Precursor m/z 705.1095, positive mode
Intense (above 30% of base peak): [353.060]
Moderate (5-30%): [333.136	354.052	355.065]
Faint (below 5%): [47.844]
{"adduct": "[2M+H]+", "formula": "C13H13ClN6O2S", "precursor_ion": "C26H27Cl2N12O4S2+", "instrument": "Bruker timsTOF Pro 2", "collision_energy": "20 eV", "ccs": "235.6"}
